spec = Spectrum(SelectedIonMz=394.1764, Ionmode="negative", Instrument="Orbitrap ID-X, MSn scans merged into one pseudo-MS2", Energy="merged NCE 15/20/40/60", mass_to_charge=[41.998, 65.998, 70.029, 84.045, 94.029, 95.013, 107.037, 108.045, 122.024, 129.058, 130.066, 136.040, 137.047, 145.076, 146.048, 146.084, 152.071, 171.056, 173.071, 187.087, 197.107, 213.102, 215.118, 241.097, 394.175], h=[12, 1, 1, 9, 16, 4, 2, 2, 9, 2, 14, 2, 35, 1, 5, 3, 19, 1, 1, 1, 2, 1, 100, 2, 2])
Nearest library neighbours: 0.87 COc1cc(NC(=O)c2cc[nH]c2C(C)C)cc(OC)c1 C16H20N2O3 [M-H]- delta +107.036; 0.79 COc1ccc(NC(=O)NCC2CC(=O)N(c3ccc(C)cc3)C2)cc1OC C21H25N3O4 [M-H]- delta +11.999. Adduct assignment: [M-H]-. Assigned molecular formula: C22H25N3O4. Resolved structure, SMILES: c1c(OC)cc(NC(=O)Nc2ccc3c(c2)CCCN3C(=O)C2CC2)cc1OC.
